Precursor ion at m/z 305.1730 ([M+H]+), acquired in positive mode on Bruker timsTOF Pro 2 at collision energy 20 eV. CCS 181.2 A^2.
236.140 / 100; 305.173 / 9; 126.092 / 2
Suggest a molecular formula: C14H20N6O2. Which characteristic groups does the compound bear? tertiary amine, morpholine. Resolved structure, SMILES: CC1CN(CCn2cncn2)CC(c2nc(C3CC3)no2)O1.
